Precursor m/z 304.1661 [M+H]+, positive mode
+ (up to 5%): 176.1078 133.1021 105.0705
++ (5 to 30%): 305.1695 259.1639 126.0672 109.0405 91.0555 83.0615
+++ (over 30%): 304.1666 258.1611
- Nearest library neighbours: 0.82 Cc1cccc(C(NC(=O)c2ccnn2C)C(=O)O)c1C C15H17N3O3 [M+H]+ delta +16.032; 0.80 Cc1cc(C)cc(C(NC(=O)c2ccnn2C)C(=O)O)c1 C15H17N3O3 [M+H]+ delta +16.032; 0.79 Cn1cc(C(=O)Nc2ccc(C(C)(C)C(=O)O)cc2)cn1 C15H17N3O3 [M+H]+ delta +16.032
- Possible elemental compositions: C16H21N3O3 (+1.8 ppm), C14H26NO4P (-3.7 ppm), C13H25N3O3S (-9.4 ppm); 20 CHNOPSFCl formulas within 10 ppm
- Write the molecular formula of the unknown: C16H21N3O3
- What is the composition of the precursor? C16H22N3O3+
- Enter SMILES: Cn1nccc1C(=O)NC1(C(=O)O)C2CC3CC(C2)CC1C3
- Which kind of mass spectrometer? Bruker timsTOF Pro 2
- Energy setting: stepped 20/40/60 eV
